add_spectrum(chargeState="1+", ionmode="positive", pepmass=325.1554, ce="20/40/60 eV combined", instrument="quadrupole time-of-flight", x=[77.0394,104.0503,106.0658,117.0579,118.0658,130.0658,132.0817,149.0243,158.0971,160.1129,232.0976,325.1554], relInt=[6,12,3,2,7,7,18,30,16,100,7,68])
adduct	[M+H]+
diagnostic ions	77.0394 = phenyl
formula	C19H20N2O3
smiles	c12cccc(C(=O)NC3CCCN(c4ccccc4)C3)c1OCO2
name	N-(1-phenylpiperidin-3-yl)-1,3-dioxaindane-4-carboxamide
